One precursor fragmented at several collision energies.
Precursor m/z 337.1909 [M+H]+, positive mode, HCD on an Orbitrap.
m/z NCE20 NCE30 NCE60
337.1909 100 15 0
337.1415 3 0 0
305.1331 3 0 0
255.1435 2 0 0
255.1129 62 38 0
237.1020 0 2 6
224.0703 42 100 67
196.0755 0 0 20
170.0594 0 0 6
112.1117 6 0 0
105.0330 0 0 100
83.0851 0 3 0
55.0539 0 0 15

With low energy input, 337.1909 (C21H25N2O2+) is the prominent product ion; with high energy input, 105.0330 (C7H5O+) is.
{"fragments": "255.1129 C15H15N2O2+, 224.0703 C14H10NO2+, 196.0755 C13H10NO+, 105.0330 C7H5O+, 55.0539 C4H7+", "formula": "C21H24N2O2", "smiles": "c1ccc(C(=O)N(C)C2CCCCC2)cc1NC(=O)c1ccccc1"}
